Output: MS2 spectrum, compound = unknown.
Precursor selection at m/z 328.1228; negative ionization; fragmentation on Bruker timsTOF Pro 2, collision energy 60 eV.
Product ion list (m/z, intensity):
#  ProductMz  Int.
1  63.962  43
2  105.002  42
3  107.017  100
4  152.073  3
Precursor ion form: [M-H]-
Neutral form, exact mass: 329.1297
What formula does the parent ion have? C15H22NO5S-
Main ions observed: 107.017 C3H7O2S-, 105.002 C3H5O2S-, 63.962 O2S-
What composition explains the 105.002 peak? C3H5O2S-
Going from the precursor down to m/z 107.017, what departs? C12H15NO3
Suggest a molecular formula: C15H23NO5S
Index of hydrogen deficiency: 5
What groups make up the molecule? carboxylic acid, amide, pyrrolidine
Resolved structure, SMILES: CC(C)(C(=O)N1CCC2(C(=O)O)CCCC12)S(=O)(=O)C1CC1
